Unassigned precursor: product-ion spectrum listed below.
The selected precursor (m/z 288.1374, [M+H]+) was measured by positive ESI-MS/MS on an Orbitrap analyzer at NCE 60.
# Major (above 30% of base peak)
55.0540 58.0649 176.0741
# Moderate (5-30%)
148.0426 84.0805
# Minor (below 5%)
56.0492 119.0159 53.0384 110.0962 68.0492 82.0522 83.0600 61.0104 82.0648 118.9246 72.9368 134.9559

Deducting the [M+H]+ adduct from the precursor gives 288.1374 - 1.0073 = 287.1301 Da.
5 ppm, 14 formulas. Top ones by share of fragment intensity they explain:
C12H21N3O3S -0.8 ppm, 99%
C15H17F4N +1.4 ppm, 73%
C10H15F2N7O -1.7 ppm, 98%
C13H14FN7 +2.3 ppm, 98%
C9H22FN3O4S -4.8 ppm, 94%
Explained-intensity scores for C12H21N3O3S and C13H14FN7 are indistinguishable; the molecular formula is C12H21N3O3S (-0.8 ppm, RDBE 4).
Major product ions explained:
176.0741 C7H14NO2S+, loss of C5H8N2O
148.0426 C5H10NO2S+, loss of C7H12N2O
119.0159 C4H7O2S+, loss of C8H15N3O
84.0805 C5H10N+, loss of C7H12N2O3S
58.0649 C3H8N+, loss of C9H14N2O3S
56.0492 C3H6N+, loss of C9H16N2O3S
55.0540 C4H7+, loss of C8H15N3O3S
Candidate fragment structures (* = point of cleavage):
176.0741 *CN(CC)C1CCS(=O)(=O)C1
119.0159 *C1CCS(=O)(=O)C1
58.0649 *CN(*)CC
56.0492 *CN(*)CC
Assigned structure CCCc1nc(CN(CC)C2CCS(=O)(=O)C2)no1; molecular formula C12H21N3O3S.
